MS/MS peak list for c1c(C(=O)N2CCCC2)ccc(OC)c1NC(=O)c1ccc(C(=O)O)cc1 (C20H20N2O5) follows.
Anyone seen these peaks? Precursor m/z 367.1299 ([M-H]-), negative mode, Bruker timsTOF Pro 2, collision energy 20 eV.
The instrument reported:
224.0712 -> 6, 226.0868 -> 8, 291.1137 -> 18, 307.1096 -> 5, 308.1160 -> 9
321.1244 -> 11, 323.1396 -> 89, 367.1302 -> 100
